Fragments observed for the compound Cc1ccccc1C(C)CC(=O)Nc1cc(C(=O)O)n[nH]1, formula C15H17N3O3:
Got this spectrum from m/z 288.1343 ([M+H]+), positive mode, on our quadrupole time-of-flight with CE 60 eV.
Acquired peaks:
91.0547   1.00
119.0860   0.68
117.0704   0.49
103.0549   0.27
110.0354   0.26
77.0391   0.25
104.0621   0.25
115.0545   0.19
